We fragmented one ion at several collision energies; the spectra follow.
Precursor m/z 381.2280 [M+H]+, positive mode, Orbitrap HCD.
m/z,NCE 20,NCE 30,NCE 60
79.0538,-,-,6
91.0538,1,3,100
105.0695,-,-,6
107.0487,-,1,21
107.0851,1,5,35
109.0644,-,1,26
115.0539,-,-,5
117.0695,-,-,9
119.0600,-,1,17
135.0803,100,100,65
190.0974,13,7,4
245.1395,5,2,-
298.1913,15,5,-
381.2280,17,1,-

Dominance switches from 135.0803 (C9H11O+) to 91.0538 (C7H7+) across the collision energy range.
{"formula": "C22H28N4O2", "smiles": "CCOc1ccccc1CNC1CCN(c2ccc(C(=O)NC3CC3)cn2)C1", "name": "N-CYCLOPROPYL-6-(3-{[(2-ETHOXYPHENYL)METHYL]AMINO}PYRROLIDIN-1-YL)PYRIDINE-3-CARBOXAMIDE"}
